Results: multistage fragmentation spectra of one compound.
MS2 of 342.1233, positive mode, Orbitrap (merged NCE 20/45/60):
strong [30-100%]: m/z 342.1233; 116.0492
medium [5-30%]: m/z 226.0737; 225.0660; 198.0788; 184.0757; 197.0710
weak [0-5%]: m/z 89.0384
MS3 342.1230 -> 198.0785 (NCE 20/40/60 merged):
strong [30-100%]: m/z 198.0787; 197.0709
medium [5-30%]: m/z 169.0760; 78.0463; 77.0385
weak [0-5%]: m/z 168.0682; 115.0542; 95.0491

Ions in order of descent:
C21H16N3O2+ -(C9H6NO)-> C12H10N2O+
Question: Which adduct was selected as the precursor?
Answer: [M+H]+
Question: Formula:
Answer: C21H15N3O2
Question: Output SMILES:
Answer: Cc1ccc2c(c1)N(Cc1ccc(C#N)cc1)C(=O)c1cccnc1O2
